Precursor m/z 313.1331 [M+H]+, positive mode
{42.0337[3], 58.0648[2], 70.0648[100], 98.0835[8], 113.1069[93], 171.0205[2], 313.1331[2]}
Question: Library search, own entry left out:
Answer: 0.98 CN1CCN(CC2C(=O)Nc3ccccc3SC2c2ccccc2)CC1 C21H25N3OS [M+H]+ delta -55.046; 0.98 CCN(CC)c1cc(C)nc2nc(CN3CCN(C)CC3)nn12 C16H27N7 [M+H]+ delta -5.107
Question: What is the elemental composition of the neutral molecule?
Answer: C13H20N4O3S
Question: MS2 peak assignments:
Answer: 113.1069 C6H13N2+, 98.0835 C5H10N2+, 70.0648 C4H8N+
Question: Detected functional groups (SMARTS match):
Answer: amide, tertiary amine, sulfonamide, benzene ring, piperazine
Question: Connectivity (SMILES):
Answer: CN1CCN(CC(=O)Nc2ccc(S(N)(=O)=O)cc2)CC1
Question: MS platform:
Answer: Orbitrap ID-X
Question: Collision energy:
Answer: 45% (normalized)
